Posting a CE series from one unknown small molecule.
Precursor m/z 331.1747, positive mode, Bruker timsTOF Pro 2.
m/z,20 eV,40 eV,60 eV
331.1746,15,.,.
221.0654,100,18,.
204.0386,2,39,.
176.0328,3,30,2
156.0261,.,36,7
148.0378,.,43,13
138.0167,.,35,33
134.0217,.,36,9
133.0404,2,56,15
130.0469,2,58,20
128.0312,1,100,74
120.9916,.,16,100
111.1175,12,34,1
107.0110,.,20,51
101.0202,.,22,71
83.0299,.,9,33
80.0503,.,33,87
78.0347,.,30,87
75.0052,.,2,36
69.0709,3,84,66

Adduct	[M+H]+
Fragments	221.0654 C7H8F3N4O+, 204.0386 C7H5F3N3O+, 111.1175 C8H15+, 69.0709 C5H9+
Formula	C15H21F3N4O
Smiles	CC1(C)CCCCC1NC(=O)c1nnn(C2CC2)c1C(F)(F)F
